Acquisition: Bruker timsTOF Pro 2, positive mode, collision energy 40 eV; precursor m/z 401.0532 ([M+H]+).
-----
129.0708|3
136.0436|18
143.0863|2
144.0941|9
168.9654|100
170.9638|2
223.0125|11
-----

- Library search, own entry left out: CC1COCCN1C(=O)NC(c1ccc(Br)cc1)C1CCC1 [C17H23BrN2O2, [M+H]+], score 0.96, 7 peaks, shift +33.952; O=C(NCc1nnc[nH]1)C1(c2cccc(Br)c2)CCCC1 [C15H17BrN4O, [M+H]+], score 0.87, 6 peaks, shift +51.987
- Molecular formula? C16H21BrN2O3S
- Precursor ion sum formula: C16H22BrN2O3S+
- Compound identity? 1-[(4-bromophenyl)(cyclobutyl)methyl]-3-(1,1-dioxo-1lambda6-thiolan-3-yl)urea
- Please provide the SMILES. O=C(NC1CCS(=O)(=O)C1)NC(c1ccc(Br)cc1)C1CCC1
